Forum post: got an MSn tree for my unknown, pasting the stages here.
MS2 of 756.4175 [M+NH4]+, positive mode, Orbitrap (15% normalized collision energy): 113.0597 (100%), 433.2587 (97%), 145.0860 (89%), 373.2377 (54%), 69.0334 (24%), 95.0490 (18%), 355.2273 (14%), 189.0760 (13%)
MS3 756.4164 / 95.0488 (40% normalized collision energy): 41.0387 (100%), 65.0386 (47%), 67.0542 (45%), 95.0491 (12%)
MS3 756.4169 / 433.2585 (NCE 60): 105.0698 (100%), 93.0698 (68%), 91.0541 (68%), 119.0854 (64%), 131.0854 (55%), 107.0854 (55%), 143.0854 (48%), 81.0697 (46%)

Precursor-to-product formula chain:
C38H62NO14+, minus C32H55NO13 gives C6H7O+
C38H62NO14+, minus C13H25NO8 gives C25H37O6+
Formula	C38H58O14
Class	Lipids and lipid-like molecules > Steroids and steroid derivatives > Steroid lactones
Smiles	COC1CC(OC2CCC3(C)C(CCC4C3CCC3(C)C(C5=CC(=O)OC5)C(OC(C)=O)CC43O)C2)OC(C)C1OC1OC(CO)C(O)C(O)C1O
Name	Urechitoxin
Reported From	Pentalinon luteum, Nerium oleander
